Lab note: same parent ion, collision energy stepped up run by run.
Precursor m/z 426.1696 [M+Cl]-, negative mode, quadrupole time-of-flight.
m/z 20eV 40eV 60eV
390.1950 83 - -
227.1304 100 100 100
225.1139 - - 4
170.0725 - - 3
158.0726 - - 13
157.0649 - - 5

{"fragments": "390.1950 C22H24N5O2-; 227.1304 C13H15N4-; 158.0726 C9H8N3-", "formula": "C22H25N5O2", "smiles": "O=C(NCc1cccc(CO)c1)N1CCCC(c2n[nH]c(-c3ccccc3)n2)C1"}
